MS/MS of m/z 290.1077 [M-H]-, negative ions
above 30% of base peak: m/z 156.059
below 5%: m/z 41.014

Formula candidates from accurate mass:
C11H19FN3O3P (+0.6 ppm), C13H17N5OS (-1.4 ppm), C14H23Cl2NO (-2.4 ppm), C14H18N3O2P (+4.5 ppm); 14 CHNOPSFCl formulas within 5 ppm
Proposed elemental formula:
C13H17N5OS
Interpreted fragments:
156.059 C6H10N3S-, 41.014 CHN2-
What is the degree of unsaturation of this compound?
8
Functional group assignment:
urea, pyridine
What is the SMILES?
O=C(NCc1cccnc1)Nc1nc(C(C)(C)C)ns1
Compound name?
3-(3-tert-butyl-1,2,4-thiadiazol-5-yl)-1-[(pyridin-3-yl)methyl]urea
Instrument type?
Orbitrap ID-X
CE:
30% (normalized)
